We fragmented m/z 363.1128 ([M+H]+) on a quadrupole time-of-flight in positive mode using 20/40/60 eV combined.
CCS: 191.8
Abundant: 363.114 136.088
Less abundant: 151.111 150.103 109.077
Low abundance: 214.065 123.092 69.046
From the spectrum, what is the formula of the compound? C16H18N4O4S
Identify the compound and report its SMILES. Cn1c(=O)oc2cc(S(=O)(=O)Nc3cnc(C(C)(C)C)nc3)ccc21
